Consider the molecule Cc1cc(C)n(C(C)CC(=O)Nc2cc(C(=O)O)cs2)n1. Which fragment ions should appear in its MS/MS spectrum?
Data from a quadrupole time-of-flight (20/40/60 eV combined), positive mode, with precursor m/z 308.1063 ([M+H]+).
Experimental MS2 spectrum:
#m/z;I;annotation
69.0343;132;C4H5O+
97.0767;999;C5H9N2+
123.0922;177;C7H11N2+
126.0014;109;C5H4NOS+
144.0119;132;C5H6NO2S+
165.1029;779;C9H13N2O+
212.0383;324;C9H10NO3S+
308.1074;298;C14H18N3O3S+
CCS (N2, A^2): 175.8
